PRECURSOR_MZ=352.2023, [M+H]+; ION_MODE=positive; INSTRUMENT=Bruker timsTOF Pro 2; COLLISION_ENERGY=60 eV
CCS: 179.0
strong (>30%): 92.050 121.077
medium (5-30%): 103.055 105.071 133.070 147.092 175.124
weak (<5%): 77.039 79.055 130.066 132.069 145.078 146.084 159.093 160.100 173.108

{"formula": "C21H25N3O2", "smiles": "Cc1cccc(N2CCC(NC(=O)C3COc4ccccc4C3)CC2)n1"}
